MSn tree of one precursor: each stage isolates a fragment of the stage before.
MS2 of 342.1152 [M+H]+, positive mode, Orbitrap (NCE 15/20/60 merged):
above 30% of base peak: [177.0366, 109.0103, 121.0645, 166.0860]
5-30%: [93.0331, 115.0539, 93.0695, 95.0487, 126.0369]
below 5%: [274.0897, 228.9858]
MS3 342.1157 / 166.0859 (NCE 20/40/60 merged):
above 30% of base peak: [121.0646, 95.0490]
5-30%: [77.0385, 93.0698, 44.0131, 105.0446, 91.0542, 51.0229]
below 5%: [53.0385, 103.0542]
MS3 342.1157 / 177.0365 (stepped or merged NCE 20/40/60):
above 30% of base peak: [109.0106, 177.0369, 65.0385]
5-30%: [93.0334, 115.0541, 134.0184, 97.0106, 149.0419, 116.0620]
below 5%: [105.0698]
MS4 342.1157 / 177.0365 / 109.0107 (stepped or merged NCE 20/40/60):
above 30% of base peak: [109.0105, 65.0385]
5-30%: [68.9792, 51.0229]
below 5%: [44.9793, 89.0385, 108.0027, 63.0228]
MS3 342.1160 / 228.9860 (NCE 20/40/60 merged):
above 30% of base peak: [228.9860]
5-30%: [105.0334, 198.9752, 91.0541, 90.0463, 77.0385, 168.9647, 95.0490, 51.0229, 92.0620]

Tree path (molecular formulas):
C19H20NO3S+, minus C10H8OS gives C9H12NO2+
C19H20NO3S+, minus C9H11NO2 gives C10H9OS+, minus C4H4O gives C6H5S+
Q: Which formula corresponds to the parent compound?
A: C19H19NO3S
Q: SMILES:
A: CC(Oc1ccccc1)C(=O)NCC(c1ccsc1)c1ccco1
